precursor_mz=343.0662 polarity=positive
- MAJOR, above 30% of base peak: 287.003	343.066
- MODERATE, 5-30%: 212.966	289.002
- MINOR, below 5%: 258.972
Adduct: [M+H]+. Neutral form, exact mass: 342.0579. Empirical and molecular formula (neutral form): C14H19BrN2O3. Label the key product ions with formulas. 287.003 C10H12BrN2O3+, 258.972 C8H8BrN2O3+, 212.966 C7H6BrN2O+. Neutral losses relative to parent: C4H8 (butene) to 287.003. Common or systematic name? ethyl 2-[1-(3-bromopyridin-4-yl)-N-tert-butylformamido]acetate. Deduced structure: O=C(CN(C(=O)c1ccncc1Br)C(C)(C)C)OCC. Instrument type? Bruker timsTOF Pro 2. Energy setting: 20 eV. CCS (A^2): 172.2.
